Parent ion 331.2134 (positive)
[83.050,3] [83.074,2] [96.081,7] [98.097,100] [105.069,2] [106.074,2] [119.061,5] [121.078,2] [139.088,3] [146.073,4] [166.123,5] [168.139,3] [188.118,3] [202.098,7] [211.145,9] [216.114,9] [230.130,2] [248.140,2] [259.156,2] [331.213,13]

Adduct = [M+H]+
Neutral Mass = 330.2056
Candidate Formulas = C18H26N4O2 (+1.7 ppm), C17H31ClN2O2 (-3.9 ppm), C13H26F4N4O (+5.6 ppm), C16H25F3N4 (+9.1 ppm); 20 CHNOPSFCl formulas within 10 ppm
Formula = C18H26N4O2
Smiles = O=C(NC1CCN(CC2CCOC2)CC1)c1ccnc(C2CC2)n1
Name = 2-cyclopropyl-N-{1-[(oxolan-3-yl)methyl]piperidin-4-yl}pyrimidine-4-carboxamide
Instrument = Bruker timsTOF Pro 2
Collision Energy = 40 eV
Ccs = 187.5
